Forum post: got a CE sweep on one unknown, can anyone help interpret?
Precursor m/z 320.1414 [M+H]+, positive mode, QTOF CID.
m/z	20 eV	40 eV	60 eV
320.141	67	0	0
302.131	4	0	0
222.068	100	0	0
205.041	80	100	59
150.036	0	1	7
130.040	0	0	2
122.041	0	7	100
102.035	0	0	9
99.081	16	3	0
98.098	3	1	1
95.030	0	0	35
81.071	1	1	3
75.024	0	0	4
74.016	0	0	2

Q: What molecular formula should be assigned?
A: C16H18FN3O3
Q: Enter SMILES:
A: CC1(CNC(=O)c2nn(-c3ccccc3F)cc2O)CCCO1
